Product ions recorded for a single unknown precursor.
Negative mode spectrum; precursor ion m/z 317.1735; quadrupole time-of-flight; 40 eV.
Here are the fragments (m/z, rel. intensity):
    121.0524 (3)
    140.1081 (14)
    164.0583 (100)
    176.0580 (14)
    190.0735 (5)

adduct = [M-H]-
fragments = 176.0580 C7H6N5O-; 164.0583 C6H6N5O-; 140.1081 C8H14NO-
formula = C15H22N6O2
groups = amide, piperidine, pyrazole, pyrimidine
smiles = CCCNC(=O)C1CCCN(c2nc3c(cnn3C)c(=O)[nH]2)C1
